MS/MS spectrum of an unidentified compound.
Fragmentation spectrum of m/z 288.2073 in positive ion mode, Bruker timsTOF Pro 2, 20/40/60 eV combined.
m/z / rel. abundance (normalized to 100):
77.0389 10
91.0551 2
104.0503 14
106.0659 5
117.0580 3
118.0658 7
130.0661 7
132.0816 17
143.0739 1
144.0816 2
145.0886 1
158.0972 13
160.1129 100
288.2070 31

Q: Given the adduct [M+H]+, what is the neutral mass? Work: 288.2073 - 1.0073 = 287.2000 Da.
Within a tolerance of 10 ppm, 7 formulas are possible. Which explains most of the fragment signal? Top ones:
C17H25N3O +0.9 ppm, 99%
C7H23F2N9O +2.3 ppm, 8%
C10H22FN9 +6.3 ppm, 74%
Most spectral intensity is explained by C17H25N3O; it sits at +0.9 ppm with RDBE 7.
Fragment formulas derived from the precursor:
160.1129 C11H14N+, loss of C6H12N2O
158.0972 C11H12N+, loss of C6H14N2O
132.0816 C9H10N+, loss of C8H16N2O
130.0661 C9H8N+, loss of C8H18N2O
118.0658 C8H8N+, loss of C9H18N2O
104.0503 C7H6N+, loss of C10H20N2O
77.0389 C6H5+, loss of C11H21N3O; phenyl
Substructure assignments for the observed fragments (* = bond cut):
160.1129 *CC1CCCN1c1ccccc1
158.0972 *CC1CCCN1c1ccccc1
132.0816 *CCCN(*)c1ccccc1
130.0661 *CCCN(*)c1ccccc1
Our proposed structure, CC1(C)CNC(=O)C1NCC1CCCN1c1ccccc1, matches the formula C17H25N3O.
